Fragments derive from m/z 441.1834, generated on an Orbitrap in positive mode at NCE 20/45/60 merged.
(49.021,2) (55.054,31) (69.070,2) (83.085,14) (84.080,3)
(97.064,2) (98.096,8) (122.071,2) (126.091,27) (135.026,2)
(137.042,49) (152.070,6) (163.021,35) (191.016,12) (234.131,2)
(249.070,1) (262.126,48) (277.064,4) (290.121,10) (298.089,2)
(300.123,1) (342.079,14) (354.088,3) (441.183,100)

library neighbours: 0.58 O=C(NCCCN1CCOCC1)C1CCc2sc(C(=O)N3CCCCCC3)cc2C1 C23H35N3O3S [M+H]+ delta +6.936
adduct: [M+H]+
formula: C24H28N2O4S
fragments: 262.126 C15H20NOS+, 163.021 C9H7OS+, 137.042 C8H9S+
groups: amide, benzene ring, piperidine, thiophene
smiles: CC1CCN(C(=O)c2cc3c(s2)CCC(C(=O)Nc2ccc4c(c2)OCCO4)C3)CC1
